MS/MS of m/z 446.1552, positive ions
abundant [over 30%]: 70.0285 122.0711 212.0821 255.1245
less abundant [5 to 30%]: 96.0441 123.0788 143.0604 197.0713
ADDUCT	[M+H]+
CANDIDATE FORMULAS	C15H30ClFN5O3PS (-0.1 ppm), C20H18F3N7O2 (+1.2 ppm), C11H27ClF3N7O4S (-1.5 ppm); 108 CHNOPSFCl formulas within 5 ppm
FORMULA	C20H18F3N7O2
PRECURSOR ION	C20H19F3N7O2+
FRAGMENTS	255.1245 C14H15N4O+, 212.0821 C12H10N3O+, 143.0604 C9H7N2+, 122.0711 C6H8N3+
RDBE	14
SMILES	CNCc1cc(Oc2ccc3c(ccn3C(=O)Nc3cc(C(F)(F)F)n(C)n3)c2)ncn1
NAME	Acrizanib
INSTRUMENT	Orbitrap ID-X
COLLISION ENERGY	NCE 45%
